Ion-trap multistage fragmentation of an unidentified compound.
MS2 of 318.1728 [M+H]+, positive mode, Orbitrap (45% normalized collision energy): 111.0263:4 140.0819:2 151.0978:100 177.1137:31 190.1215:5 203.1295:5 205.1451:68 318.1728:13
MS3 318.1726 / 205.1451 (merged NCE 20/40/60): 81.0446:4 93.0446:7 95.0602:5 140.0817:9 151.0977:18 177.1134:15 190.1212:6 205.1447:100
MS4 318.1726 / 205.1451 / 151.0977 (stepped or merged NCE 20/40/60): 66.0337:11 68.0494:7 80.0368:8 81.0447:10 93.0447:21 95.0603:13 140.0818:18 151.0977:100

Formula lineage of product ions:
C16H21FN5O+, minus C5H4FNO gives C11H17N4+, minus C4H6 gives C7H11N4+
formula: C16H20FN5O
smiles: CN(C)c1ccnc(N2CCC(COc3ccc(F)cn3)C2)n1
name: 2-(3-{[(5-fluoropyridin-2-yl)oxy]methyl}pyrrolidin-1-yl)-N,N-dimethylpyrimidin-4-amine
